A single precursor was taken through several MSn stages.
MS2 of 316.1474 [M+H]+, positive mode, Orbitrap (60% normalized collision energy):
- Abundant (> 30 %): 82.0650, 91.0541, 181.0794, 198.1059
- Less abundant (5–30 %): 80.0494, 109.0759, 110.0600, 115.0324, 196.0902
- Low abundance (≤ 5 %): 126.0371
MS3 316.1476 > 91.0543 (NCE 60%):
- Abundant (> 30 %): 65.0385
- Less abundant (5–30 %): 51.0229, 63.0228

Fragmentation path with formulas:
C17H22N3OS+ -(C10H15N3OS)-> C7H7+
- Formula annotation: C17H21N3OS
- What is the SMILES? c1(C2CCN(C(=O)Cc3ccccc3)CC2)nnc(CC)s1
